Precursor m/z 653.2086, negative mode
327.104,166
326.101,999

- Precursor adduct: [2M-H]-
- Neutral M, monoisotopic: 327.1082
- Which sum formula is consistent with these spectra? C16H16F3NO3
- Product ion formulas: 326.101 C16H15F3NO3-
- Determine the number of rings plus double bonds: 8
- Instrument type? Bruker timsTOF Pro 2
- CE: 20 eV
- Collision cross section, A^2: 240.1
